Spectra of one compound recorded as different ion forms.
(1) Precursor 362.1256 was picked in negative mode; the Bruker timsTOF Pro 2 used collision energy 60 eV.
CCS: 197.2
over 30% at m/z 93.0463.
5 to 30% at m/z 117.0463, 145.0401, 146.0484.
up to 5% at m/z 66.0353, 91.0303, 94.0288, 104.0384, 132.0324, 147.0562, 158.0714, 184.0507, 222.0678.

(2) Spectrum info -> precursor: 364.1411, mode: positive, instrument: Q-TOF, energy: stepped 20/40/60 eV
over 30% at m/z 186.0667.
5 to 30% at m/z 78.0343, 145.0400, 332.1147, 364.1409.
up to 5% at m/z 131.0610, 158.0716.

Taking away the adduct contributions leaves 363.1329 from 362.1256 as [M-H]-, 363.1338 from 364.1411 as [M+H]+.
Empirical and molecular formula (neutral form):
C19H17N5O3
Assigned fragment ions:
from the [M+H]+ precursor, 332.1147 C18H14N5O2+, 186.0667 C10H8N3O+, 145.0400 C8H5N2O+, 78.0343 C5H4N+
Please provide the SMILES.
COCc1nc2cc(NC(=O)c3cnn(-c4ccccn4)c3C)ccc2o1
